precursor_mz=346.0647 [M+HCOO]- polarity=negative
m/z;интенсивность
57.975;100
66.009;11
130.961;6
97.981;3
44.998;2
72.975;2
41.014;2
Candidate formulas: C10H15N5O2S2 (-0.7 ppm), C16H13FNO2P (-1.0 ppm), C8H17FN3O4PS (+1.2 ppm), C11H21Cl2NO2S (-1.7 ppm), C9H19NO6S2 (+3.7 ppm); 27 CHNOPSFCl formulas within 5 ppm
Formula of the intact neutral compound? C10H15N5O2S2
Which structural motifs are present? amide, thioether, piperidine
Structural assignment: NC(=O)C1CCN(C(=O)CSc2nnc(N)s2)CC1
MS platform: Orbitrap ID-X
Which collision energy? 60% (normalized)
